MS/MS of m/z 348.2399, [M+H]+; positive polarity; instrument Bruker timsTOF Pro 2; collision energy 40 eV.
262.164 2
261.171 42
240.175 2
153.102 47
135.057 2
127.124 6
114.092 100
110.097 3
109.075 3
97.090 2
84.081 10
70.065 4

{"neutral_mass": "347.2321", "formula": "C18H29N5O2", "precursor_ion": "C18H30N5O2+", "diagnostic_ions": "70.065 = pyrrolinium (proline/pyrrolidine immonium)", "smiles": "O=C(NCc1cccnc1)NCC1CCN(CCN2CCOCC2)C1", "name": "3-({1-[2-(morpholin-4-yl)ethyl]pyrrolidin-3-yl}methyl)-1-[(pyridin-3-yl)methyl]urea"}
